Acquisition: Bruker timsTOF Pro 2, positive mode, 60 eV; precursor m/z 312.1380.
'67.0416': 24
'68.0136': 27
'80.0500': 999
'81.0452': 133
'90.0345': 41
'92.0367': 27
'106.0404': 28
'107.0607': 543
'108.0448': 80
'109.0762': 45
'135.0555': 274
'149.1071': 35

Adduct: [M+H]+
Formula: C14H21N3O3S
Precursor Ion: C14H22N3O3S+
Fragments: 135.0555 C7H7N2O+; 109.0762 C6H9N2+; 107.0607 C6H7N2+; 90.0345 C6H4N+; 80.0500 C5H6N+
Smiles: CCCn1ncc(C(=O)NC2CCS(=O)(=O)C2)c1C1CC1
Name: 5-cyclopropyl-N-(1,1-dioxo-1lambda6-thiolan-3-yl)-1-propyl-1H-pyrazole-4-carboxamide
